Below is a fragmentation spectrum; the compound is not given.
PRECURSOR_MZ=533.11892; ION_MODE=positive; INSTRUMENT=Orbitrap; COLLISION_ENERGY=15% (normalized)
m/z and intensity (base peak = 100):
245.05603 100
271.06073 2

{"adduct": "[M+H]+", "formula": "C27H20N2O10", "class": "Diphenylethers", "smiles": "COc1ccc(C(=O)OC2C=COC=C3C=C4C(=O)N(C)C(=O)C(=O)N4C32)cc1Oc1cc(C=O)ccc1O", "name": "Dethiosecoemestrin"}
